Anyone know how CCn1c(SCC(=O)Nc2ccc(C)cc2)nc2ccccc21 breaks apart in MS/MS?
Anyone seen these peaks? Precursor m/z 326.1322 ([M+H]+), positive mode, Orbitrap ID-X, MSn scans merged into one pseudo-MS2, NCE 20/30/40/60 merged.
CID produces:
58.995:40[C2H3S+] 91.054:143[C7H7+] 92.049:28[C6H6N+] 105.070:26 119.060:388[C7H7N2+] 120.081:27[C8H10N+] 132.068:46[C8H8N2+] 143.060:26[C9H7N2+] 144.068:28[C9H8N2+] 149.017:26[C7H5N2S+] 151.032:28[C7H7N2S+] 157.076:92 158.084:40 163.032:128[C8H7N2S+] 176.107:159 177.048:150[C9H9N2S+] 191.064:289[C10H11N2S+] 219.059:999[C11H11N2OS+] 308.122:24[C18H18N3S+] 326.132:132[C18H20N3OS+]
